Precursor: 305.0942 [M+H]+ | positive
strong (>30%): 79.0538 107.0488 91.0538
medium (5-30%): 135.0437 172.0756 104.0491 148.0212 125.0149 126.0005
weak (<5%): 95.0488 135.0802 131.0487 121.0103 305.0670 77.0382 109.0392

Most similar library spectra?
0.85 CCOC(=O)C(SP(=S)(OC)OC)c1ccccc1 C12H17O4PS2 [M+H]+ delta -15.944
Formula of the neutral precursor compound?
C15H16N2O3S
Main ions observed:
135.0437 C8H7O2+, 126.0005 C5H4NOS+, 107.0488 C7H7O+, 91.0538 C7H7+, 79.0538 C6H7+
List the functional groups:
ester; thioether; benzene ring; pyrimidine
What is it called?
ETHYL 2-[(4-HYDROXY-6-METHYLPYRIMIDIN-2-YL)SULFANYL]-2-PHENYLACETATE
Assigned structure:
CCOC(=O)C(Sc1nc(=O)cc(C)[nH]1)c1ccccc1
Instrument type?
Orbitrap ID-X
CE:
NCE 60%
